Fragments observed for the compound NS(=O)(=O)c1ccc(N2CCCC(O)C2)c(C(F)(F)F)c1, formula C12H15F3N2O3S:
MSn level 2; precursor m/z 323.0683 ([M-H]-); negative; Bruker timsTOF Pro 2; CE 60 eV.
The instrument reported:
strong (>30%): 77.9667 [NO2S-] 79.9816 [H2NO2S-] 134.0278 187.0487 223.9979
medium (5-30%): 133.0199 160.0373 [C7H5F3N-] 175.0666
